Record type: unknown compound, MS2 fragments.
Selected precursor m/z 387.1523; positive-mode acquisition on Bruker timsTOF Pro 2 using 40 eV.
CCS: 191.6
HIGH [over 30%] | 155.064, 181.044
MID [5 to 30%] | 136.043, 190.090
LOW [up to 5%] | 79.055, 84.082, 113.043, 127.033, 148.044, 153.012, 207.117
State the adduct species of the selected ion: [M+H]+. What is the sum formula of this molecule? C16H26N4O3S2. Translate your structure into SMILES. CCCS(=O)(=O)N1CCC(NC(=O)Nc2nc3c(s2)CCCC3)CC1.
